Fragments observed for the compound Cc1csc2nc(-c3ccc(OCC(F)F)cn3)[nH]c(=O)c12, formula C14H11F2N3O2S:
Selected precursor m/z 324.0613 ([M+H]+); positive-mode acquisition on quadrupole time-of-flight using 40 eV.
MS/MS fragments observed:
140.0169;100 | 324.0621;58 | 259.0418;56 | 231.0468;52 | 139.0092;48 | 232.0453;10 | 185.0525;9 | 158.0420;8 | 112.0219;7
CCS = 170.3
